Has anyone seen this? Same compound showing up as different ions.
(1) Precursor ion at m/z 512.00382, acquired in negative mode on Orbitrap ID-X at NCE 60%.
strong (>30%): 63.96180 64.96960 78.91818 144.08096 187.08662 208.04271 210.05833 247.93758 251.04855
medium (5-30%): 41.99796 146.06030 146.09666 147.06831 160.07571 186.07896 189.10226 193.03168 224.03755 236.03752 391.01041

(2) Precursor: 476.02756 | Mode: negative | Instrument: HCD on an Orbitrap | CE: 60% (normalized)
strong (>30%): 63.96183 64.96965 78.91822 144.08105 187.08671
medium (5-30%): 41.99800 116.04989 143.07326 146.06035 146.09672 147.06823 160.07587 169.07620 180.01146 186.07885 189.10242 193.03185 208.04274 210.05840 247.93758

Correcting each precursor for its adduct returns 477.0344 from 512.00382 as [M+Cl]-; 477.0348 from 476.02756 as [M-H]-.
FORMULA	C20H20BrN3O4S
FRAGMENTS	from the [M-H]- precursor, 187.08671 C11H11N2O-; 144.08105 C10H10N-; 78.91822 Br-; 64.96965 HO2S-; 63.96183 O2S-
NAME	N-[4-(3-{[(4-BROMOPHENYL)METHYL]SULFAMOYL}-4-METHYLPHENYL)-3-METHYL-1,2-OXAZOL-5-YL]ACETAMIDE
SMILES	Brc1ccc(CNS(=O)(=O)c2cc(-c3c(C)noc3NC(C)=O)ccc2C)cc1
